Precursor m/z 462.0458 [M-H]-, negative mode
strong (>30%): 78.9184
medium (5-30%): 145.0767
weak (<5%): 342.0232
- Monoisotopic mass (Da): 463.0532
- Formula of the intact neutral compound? C23H18BrN3O3
- What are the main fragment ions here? 342.0232 C16H13BrN3O-; 145.0767 C9H9N2-; 78.9184 Br-
- From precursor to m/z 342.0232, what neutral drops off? C7H4O2
- Best-matching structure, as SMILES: OC(=O)c1ccc(-n2c(C)cc(C=C(C#N)C(=O)Nc3cccc(Br)c3)c2C)cc1
- MS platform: Orbitrap ID-X
- CE: 60% (normalized)
